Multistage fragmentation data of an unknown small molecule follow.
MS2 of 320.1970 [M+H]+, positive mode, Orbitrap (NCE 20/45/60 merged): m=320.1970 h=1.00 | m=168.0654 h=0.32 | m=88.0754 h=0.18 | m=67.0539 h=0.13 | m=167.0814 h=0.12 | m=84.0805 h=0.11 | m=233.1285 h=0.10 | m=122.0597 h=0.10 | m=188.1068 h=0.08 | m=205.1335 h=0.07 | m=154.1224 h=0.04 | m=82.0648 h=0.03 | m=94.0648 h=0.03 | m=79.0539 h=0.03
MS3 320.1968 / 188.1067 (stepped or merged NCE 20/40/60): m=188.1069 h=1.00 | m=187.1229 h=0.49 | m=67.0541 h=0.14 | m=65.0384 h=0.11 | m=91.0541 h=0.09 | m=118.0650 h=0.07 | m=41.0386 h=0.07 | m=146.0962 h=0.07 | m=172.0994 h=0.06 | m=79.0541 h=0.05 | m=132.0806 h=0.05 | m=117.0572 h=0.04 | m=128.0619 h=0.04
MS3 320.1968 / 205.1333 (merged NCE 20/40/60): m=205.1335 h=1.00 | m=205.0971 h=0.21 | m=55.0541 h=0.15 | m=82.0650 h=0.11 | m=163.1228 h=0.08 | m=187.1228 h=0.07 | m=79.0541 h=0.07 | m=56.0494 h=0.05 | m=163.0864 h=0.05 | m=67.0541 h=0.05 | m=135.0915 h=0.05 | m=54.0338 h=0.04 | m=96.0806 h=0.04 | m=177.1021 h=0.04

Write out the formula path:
C17H26N3O3+, minus C5H9NO2 gives C12H17N2O+
Formula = C17H25N3O3
Smiles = O=C(NCC1(N2CCOCC2)CCC1)c1noc2c1CCCC2
